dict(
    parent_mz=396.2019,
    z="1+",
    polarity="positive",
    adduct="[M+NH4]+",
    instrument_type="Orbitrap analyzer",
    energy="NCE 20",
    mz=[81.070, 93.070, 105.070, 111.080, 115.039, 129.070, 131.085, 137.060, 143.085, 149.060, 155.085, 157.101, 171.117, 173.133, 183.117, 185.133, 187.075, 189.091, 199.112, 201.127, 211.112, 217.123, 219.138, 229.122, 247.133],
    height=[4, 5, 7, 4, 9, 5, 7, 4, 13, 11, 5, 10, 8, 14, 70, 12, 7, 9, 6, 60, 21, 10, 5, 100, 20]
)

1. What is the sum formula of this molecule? C20H26O7
2. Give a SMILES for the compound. C=C(C(=O)OC1CC(C)=CCCC(CO)=CC2OC(=O)C(=C)C21)C(O)CO
3. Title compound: cnicin
